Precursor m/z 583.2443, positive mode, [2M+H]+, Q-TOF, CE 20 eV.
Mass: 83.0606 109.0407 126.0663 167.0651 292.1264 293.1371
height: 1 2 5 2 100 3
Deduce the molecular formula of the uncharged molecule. C15H15F2N3O. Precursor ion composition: C30H31F4N6O2+. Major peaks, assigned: 126.0663 C5H8N3O+. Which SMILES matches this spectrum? Cn1cc(C(=O)NC2CCCc3c(F)cc(F)cc32)cn1.
